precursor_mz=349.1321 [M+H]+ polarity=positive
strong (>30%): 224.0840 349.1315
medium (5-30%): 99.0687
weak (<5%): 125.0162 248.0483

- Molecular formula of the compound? C18H21ClN2O3
- Which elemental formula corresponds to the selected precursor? C18H22ClN2O3+
- Annotate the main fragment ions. 224.0840 C12H15ClNO+; 99.0687 C5H9NO+
- Structure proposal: c1cc(Cl)ccc1C(NC(=O)c1occc1C)C1CN(C)CCO1
- Which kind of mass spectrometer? Bruker timsTOF Pro 2
- Energy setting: 20 eV
- Collision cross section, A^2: 192.0
